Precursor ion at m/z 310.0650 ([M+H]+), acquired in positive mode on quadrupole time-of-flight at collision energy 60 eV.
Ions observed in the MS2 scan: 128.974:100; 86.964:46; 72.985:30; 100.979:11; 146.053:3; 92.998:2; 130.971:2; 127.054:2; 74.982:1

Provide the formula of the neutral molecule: C15H13ClFNO3
What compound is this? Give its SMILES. C1C(O)CN(C(=O)c2ccoc2Cl)C1c1ccc(F)cc1
Record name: 1-(2-chlorofuran-3-carbonyl)-5-(4-fluorophenyl)pyrrolidin-3-ol
